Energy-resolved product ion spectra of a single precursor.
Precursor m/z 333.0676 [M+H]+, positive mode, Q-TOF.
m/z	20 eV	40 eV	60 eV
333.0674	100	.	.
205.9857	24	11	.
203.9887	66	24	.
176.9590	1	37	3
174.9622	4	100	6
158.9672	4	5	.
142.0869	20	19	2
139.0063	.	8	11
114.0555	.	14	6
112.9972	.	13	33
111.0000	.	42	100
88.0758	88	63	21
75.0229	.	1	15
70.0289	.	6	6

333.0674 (C13H18ClN2O4S+) rules the low-energy spectrum, and 111.0000 (C6H4Cl+) rules the high-energy one.
{"formula": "C13H17ClN2O4S", "smiles": "c1ccc(S(=O)(=O)NCCC(=O)N2CCOCC2)c(Cl)c1"}
